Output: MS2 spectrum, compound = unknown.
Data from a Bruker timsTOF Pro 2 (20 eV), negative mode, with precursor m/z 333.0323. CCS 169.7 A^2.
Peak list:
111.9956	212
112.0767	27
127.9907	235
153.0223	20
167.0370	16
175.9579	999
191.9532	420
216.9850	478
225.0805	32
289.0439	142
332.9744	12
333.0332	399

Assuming [M-H]-, what neutral mass results? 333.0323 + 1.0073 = 334.0396 Da.
Taking C12H15ClN2O5S from the 113 candidates at 10 ppm (+1.7 ppm error, RDBE 6).
Major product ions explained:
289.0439 C11H14ClN2O3S-, loss of carbon dioxide (CO2)
216.9850 C7H6ClN2O2S-, loss of C5H8O3
175.9579 C5H3ClNO2S-, loss of C7H11NO3
111.9956 C5H3ClN-, loss of C7H11NO5S
Fragment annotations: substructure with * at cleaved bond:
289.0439 *C1COC(C)(C)CN1S(=O)(=O)c1cncc(Cl)c1
175.9579 *S(=O)(=O)c1cncc(Cl)c1
111.9956 *c1cncc(Cl)c1
Record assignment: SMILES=Clc1cncc(S(=O)(=O)N2CC(C)(C)OCC2C(=O)O)c1; formula=C12H15ClN2O5S
